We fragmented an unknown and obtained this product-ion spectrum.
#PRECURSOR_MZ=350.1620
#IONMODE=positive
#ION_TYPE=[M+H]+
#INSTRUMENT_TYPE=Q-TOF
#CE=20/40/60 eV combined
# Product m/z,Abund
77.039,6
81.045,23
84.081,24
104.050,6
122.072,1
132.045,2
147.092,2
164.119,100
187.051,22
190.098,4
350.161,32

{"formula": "C19H19N5O2", "smiles": "c1(C2CCCCN2C(=O)c2nn(-c3ccccc3)cc2O)ncccn1"}
